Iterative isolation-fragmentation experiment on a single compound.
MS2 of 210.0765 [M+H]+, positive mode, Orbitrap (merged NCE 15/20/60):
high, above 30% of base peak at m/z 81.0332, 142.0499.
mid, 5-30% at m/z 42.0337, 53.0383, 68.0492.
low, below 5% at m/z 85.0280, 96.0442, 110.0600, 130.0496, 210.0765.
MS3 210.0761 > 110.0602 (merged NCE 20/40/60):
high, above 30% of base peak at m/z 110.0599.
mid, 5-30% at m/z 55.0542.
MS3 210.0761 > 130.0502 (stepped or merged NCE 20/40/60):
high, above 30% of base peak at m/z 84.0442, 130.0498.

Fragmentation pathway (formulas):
C10H12NO4+ -(C4H4O3)-> C6H8NO+
C10H12NO4+ -(C5H4O)-> C5H8NO3+
formula: C10H11NO4
smiles: O=C(O)C1CC(=O)N(Cc2ccco2)C1
